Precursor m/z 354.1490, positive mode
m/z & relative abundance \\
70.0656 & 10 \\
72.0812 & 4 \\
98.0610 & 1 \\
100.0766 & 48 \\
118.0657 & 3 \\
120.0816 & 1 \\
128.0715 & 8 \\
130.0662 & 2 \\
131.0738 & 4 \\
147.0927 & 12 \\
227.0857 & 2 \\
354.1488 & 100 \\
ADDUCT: [M+H]+
NEUTRAL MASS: 353.1409
CANDIDATE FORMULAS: C10H22F3N3O7 (+2.1 ppm), C16H23N3O4S (+2.3 ppm), C12H25ClN5O3P (+9.5 ppm); 66 CHNOPSFCl formulas within 10 ppm
FORMULA: C16H23N3O4S
SMILES: CN1CCOC(C(=O)N2CCN(S(C)(=O)=O)c3ccccc3C2)C1
INSTRUMENT: Bruker timsTOF Pro 2
COLLISION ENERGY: stepped 20/40/60 eV
CCS: 174.8
